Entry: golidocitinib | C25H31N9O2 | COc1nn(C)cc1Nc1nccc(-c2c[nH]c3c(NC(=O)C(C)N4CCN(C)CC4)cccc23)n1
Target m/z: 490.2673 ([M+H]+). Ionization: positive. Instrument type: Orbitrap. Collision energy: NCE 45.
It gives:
Dominant (>30%): [127.122]
Intermediate (5-30%): [84.080	70.065	336.157	362.172]
Minor (<5%): [346.141	98.083]
